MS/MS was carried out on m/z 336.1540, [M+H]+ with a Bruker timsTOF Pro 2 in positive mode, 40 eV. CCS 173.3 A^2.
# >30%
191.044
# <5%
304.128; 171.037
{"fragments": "304.128 C13H17F3N3O2+; 191.044 C7H6F3N2O+", "neutral_losses": "CH4O (methanol) to 304.128", "formula": "C14H20F3N3O3", "groups": "amide, methoxy, pyrrolidine, pyrazole, trifluoromethyl", "smiles": "COCC1CC(OC)CN1C(=O)c1cn(CC(F)(F)F)nc1C", "name": "4-[(2S,4S)-4-methoxy-2-(methoxymethyl)pyrrolidine-1-carbonyl]-3-methyl-1-(2,2,2-trifluoroethyl)-1H-pyrazole"}
